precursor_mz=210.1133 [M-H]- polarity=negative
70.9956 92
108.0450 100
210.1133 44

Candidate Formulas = C9H19F2NS (-0.2 ppm), C11H17NO3 (-1.3 ppm), C5H18N5O2P (+3.6 ppm); 4 CHNOPSFCl formulas within 5 ppm
Formula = C11H17NO3
Precursor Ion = C11H16NO3-
Fragments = 108.0450 C6H6NO-
Smiles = O=C(O)C1CC(=O)N(C2CCCCC2)C1
Instrument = Orbitrap ID-X
Collision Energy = 45% (normalized)
